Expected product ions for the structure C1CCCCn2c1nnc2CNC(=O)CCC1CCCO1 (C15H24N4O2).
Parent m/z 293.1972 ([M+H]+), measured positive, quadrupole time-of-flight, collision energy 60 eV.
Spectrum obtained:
above 30% of base peak: 96.056 [C4H6N3+], 138.103 [C7H12N3+], 150.103 [C8H12N3+] | 5-30%: 69.070 [C5H9+], 77.039 [C6H5+], 79.054 [C6H7+], 81.034 [C5H5O+], 81.070 [C6H9+], 82.041 [C3H4N3+], 83.048 [C5H7O+], 85.028 [C4H5O2+], 96.081 [C6H10N+], 108.056 [C5H6N3+], 167.130 [C8H15N4+] | below 5%: 92.050 [C6H6N+], 94.066 [C6H8N+], 110.072 [C5H8N3+], 122.072 [C6H8N3+], 134.071 [C7H8N3+], 135.079
